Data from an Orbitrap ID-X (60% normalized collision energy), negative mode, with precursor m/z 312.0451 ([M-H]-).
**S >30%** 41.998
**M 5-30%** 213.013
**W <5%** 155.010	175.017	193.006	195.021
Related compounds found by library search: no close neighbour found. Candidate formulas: C16H4FN7 (+3.7 ppm), C12H9F6NO2 (-4.4 ppm), C13H16NO4PS (-4.4 ppm); 35 CHNOPSFCl formulas within 5 ppm. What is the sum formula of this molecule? C12H9F6NO2. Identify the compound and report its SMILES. CC1NC(=O)OC1c1cc(C(F)(F)F)cc(C(F)(F)F)c1.
